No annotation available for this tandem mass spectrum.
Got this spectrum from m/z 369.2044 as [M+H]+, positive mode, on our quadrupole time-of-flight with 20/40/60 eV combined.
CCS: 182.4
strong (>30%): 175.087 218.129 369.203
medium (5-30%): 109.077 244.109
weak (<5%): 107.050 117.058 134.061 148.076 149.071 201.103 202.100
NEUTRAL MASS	368.1961
FRAGMENTS	244.109 C13H14N3O2+, 218.129 C12H16N3O+, 175.087 C10H11N2O+, 149.071 C8H9N2O+, 134.061 C8H8NO+, 109.077 C6H9N2+
FORMULA	C19H24N6O2
RDBE	11
SMILES	Cc1ccc2oc(N3CCN(C(=O)NCCc4cnn(C)c4)CC3)nc2c1
NAME	4-(5-methyl-1,3-benzoxazol-2-yl)-N-[2-(1-methyl-1H-pyrazol-4-yl)ethyl]piperazine-1-carboxamide
